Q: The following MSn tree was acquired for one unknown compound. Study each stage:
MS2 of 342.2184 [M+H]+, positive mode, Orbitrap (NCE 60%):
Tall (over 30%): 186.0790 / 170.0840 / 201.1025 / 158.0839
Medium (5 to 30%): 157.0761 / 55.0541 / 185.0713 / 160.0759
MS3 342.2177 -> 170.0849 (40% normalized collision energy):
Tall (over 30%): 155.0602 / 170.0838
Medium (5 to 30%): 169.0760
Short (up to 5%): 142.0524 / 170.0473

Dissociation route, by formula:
C20H28N3O2+ -(C9H18NO2)-> C11H10N2+
Formula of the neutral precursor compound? C20H27N3O2
Candidate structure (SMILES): N(C(=O)C1CCCCCC1)C(c1ccc(OC)cc1)c1nccn1C
Proposed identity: N-[(4-methoxyphenyl)(1-methyl-1H-imidazol-2-yl)methyl]cycloheptanecarboxamide
